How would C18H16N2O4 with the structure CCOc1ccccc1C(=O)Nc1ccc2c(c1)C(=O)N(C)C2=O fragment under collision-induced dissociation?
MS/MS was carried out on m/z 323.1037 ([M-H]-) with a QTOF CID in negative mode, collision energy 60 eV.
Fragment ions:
ProductMz	Rel. Int.
90.035	2
93.034	16
160.028	100
173.035	5
175.051	45
208.042	2
222.043	3
235.051	2
277.061	2
293.057	16
